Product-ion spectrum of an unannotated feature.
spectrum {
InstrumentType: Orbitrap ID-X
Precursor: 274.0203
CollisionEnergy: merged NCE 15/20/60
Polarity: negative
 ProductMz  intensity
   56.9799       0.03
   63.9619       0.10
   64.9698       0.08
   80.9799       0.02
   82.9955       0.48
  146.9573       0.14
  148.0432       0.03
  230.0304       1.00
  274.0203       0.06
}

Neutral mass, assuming [M-H]-: 274.0203 + 1.0073 = 275.0276 Da.
With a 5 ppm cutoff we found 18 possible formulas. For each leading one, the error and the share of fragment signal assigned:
C9H9NO9 -0.6 ppm, 53%
C10H13NO4S2 -3.7 ppm, 100%
C8H7F2N5O2S -4.6 ppm, 93%
For C10H13NO4S2, m/z 146.9573 corresponds to C4H3O2S2-; C8H7F2N5O2S offers no such fragment.
The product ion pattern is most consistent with C10H13NO4S2 (mass error -3.7 ppm, RDBE 5).
Assign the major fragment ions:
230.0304 C9H12NO2S2-, loss of carbon dioxide (CO2)
146.9573 C4H3O2S2-, loss of C6H9NO2
82.9955 C4H3S-, loss of C6H9NO4S
64.9698 HO2S-, loss of C10H11NO2S
63.9619 O2S-, loss of C10H12NO2S
Record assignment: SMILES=O=C(O)c1cc(S(=O)(=O)N2CCCCC2)cs1; formula=C10H13NO4S2
